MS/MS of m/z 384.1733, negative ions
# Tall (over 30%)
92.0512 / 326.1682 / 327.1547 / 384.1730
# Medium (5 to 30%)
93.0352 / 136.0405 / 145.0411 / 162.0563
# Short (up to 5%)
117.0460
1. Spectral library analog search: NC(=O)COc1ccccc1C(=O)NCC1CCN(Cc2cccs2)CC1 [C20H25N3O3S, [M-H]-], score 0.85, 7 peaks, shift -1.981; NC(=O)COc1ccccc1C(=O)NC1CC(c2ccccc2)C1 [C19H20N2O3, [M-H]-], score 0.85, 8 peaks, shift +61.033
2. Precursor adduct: [M-H]-
3. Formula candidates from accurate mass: C21H24FN3O3 (+1.1 ppm), C17H33Cl2NO4 (+5.0 ppm), C14H29FN3O6P (+7.2 ppm), C15H33Cl2N5S (-7.3 ppm), C18H28FN3O3S (-7.7 ppm); 75 CHNOPSFCl formulas within 10 ppm
4. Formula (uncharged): C21H24FN3O3
5. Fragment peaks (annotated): 327.1547 C19H20FN2O2-, 326.1682 C19H21FN3O-, 145.0411 C8H5N2O-
6. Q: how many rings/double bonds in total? 11
7. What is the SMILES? NC(=O)COc1ccccc1C(=O)NC1CCN(Cc2ccc(F)cc2)CC1
8. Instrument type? Bruker timsTOF Pro 2
9. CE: stepped 20/40/60 eV
10. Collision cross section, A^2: 197.1
